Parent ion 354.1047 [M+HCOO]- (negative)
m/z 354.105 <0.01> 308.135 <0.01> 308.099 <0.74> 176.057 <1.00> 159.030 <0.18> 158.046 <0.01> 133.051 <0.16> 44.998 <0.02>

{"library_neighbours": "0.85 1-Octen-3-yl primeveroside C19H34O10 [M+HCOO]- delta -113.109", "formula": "C12H15N5O5", "neutral_losses": "CH2O2 (formic acid from the adduct) to 308.099", "smiles": "NC(=O)c1cn(C2OC(CO)C(O)C2O)c2ncnc(N)c12", "name": "sangivamycin", "instrument": "Orbitrap ID-X", "collision_energy": "stepped or merged NCE 15/20/60"}
